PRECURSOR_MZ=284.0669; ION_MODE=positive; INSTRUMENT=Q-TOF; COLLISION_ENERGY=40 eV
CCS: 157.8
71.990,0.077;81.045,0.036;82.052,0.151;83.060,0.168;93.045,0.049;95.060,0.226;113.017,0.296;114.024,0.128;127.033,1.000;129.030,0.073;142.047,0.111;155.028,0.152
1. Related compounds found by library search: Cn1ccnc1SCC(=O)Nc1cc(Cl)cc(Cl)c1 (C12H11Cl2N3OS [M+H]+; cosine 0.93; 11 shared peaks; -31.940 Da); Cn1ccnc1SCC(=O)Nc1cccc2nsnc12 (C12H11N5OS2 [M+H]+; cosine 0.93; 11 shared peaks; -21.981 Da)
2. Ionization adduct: [M+H]+
3. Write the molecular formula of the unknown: C12H11F2N3OS
4. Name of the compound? N-(2,6-difluorophenyl)-2-[(1-methyl-1H-imidazol-2-yl)sulfanyl]acetamide
5. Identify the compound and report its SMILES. Cn1ccnc1SCC(=O)Nc1c(F)cccc1F
